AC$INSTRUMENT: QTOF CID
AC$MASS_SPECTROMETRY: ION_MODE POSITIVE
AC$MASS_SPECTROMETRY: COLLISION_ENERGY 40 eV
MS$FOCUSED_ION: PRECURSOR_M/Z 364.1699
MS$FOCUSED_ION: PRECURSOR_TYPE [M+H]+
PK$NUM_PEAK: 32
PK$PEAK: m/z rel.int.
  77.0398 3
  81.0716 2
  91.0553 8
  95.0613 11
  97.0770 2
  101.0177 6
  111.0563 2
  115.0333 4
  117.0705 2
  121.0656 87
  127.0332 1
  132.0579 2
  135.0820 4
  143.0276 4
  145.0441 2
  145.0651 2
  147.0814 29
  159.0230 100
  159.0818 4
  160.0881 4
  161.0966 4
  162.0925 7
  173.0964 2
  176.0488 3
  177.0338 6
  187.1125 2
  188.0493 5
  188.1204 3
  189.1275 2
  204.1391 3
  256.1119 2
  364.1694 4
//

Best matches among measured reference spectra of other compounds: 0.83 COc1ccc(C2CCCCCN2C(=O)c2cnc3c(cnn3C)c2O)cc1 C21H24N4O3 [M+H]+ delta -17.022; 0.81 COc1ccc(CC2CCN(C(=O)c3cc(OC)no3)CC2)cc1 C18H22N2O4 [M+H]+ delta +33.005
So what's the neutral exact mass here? 363.1617
Which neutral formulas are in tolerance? C14H28ClF2NO5 (+0.6 ppm), C18H25N3O3S (+2.6 ppm), C13H23F2N7OS (-7.3 ppm), C15H27ClFN5S (-9.2 ppm); 63 CHNOPSFCl formulas within 10 ppm
Chemical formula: C18H25N3O3S
Best-matching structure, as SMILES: COc1ccc(C2CCCCCN2S(=O)(=O)c2cn(C)c(C)n2)cc1
